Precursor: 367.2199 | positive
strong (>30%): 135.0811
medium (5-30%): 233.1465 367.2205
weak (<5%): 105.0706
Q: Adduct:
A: [M+H]+
Q: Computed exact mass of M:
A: 366.2119
Q: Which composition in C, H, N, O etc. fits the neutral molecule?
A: C20H28F2N2O2
Q: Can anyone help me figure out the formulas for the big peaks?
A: 233.1465 C11H19F2N2O+
Q: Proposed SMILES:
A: FC(F)C1(C(=O)N2CCN(C(C)c3ccccc3OC)CC2)CCCC1
Q: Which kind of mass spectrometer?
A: Bruker timsTOF Pro 2
Q: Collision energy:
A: 20 eV
Q: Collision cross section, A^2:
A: 186.1
